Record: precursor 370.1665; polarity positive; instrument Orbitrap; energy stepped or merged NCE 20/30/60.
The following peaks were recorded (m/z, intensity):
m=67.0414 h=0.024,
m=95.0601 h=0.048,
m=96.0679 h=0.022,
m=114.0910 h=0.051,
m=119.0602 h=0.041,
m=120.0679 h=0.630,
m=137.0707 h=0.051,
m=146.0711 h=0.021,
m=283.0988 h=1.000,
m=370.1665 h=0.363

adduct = [M+H]+
formula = C19H20FN5O2
smiles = Fc1ccc(-c2noc(-c3ccc(NCCN4CCOCC4)nc3)n2)cc1
name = 5-[3-(4-FLUOROPHENYL)-1,2,4-OXADIAZOL-5-YL]-N-[2-(MORPHOLIN-4-YL)ETHYL]PYRIDIN-2-AMINE
